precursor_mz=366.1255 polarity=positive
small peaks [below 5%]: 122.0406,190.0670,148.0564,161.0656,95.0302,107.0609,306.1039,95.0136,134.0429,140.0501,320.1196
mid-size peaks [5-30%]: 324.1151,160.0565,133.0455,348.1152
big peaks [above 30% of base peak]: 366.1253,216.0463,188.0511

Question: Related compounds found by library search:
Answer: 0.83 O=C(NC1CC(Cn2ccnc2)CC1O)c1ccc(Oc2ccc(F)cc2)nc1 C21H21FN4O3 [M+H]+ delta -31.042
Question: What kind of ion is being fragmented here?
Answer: [M+H]+
Question: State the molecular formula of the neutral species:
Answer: C20H16FN3O3
Question: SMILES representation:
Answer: CC(=O)Nc1ccc(NC(=O)c2ccc(=O)n(-c3cccc(F)c3)c2)cc1
Question: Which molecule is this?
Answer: N-(4-acetamidophenyl)-1-(3-fluorophenyl)-6-oxo-1,6-dihydropyridine-3-carboxamide
Question: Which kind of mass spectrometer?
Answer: Bruker timsTOF Pro 2
Question: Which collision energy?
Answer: 20/40/60 eV combined
Question: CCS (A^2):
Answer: 181.4
